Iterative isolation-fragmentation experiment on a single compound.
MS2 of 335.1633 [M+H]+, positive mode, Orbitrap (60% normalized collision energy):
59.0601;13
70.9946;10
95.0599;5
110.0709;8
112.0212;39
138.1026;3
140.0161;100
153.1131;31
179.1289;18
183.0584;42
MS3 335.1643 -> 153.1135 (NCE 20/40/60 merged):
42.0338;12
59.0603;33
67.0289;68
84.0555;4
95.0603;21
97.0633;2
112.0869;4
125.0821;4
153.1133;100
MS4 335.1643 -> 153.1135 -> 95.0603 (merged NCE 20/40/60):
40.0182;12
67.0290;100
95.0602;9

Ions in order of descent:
C15H23N6OS+ -(C8H10N2OS)-> C7H13N4+ -(C2H6N2)-> C5H7N2+
Formula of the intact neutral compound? C15H22N6OS. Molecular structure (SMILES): c1(C)nc(C)c(C(=O)NCCNc2cc(NCC)nc(C)n2)s1.
